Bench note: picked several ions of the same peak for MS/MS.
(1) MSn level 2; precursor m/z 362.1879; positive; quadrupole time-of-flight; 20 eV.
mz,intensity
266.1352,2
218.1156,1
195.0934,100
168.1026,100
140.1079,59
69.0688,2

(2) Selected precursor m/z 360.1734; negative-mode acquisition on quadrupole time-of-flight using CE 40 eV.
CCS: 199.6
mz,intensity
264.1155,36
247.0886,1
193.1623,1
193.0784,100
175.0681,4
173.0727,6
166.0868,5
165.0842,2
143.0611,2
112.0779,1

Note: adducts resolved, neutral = 361.1806 from 362.1879 as [M+H]+; 361.1807 from 360.1734 as [M-H]-.
Question: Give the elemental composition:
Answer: C19H24FN3O3
Question: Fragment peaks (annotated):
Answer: from the [M-H]- precursor, 264.1155 C13H15FN3O2-, 193.0784 C10H10FN2O-, 175.0681 C10H8FN2-, 166.0868 C9H12NO2-
Question: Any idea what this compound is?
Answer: 2-(cyclopentylformamido)-N-[4-fluoro-3-(2-oxopyrrolidin-1-yl)phenyl]propanamide
Question: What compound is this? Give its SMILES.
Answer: CC(NC(=O)C1CCCC1)C(=O)Nc1ccc(F)c(N2CCCC2=O)c1
